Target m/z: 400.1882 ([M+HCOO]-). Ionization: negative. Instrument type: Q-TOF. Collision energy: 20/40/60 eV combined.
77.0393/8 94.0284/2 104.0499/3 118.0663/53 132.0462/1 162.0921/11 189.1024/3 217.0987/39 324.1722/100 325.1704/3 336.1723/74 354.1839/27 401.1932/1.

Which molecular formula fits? C20H25N3O3
Interpreted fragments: 354.1839 C20H24N3O3-, 336.1723 C20H22N3O2-, 324.1722 C19H22N3O2-, 217.0987 C12H13N2O2-, 118.0663 C8H8N-
Neutral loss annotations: CH2O2 (formic acid from the adduct) to 354.1839
SMILES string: c1cccc(C(CO)NC(=O)NCc2ccc(OC3CCCC3)nc2)c1
